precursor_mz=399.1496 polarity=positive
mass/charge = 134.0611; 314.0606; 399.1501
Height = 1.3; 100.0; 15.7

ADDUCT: [M+H]+
CANDIDATE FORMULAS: C20H22N4O3S (+2.7 ppm), C17H32ClO4PS (-6.1 ppm), C24H24ClFO2 (-6.4 ppm), C10H24ClN10O3P (-9.0 ppm), C17H23ClF4N2O2 (+9.8 ppm); 148 CHNOPSFCl formulas within 10 ppm
FORMULA: C20H22N4O3S
RDBE: 12
SMILES: Cc1cc(C(=O)NC2CCCC2)ccc1NS(=O)(=O)c1c[nH]c2ncccc12
INSTRUMENT: Bruker timsTOF Pro 2
COLLISION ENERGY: 20 eV
CCS: 204.8
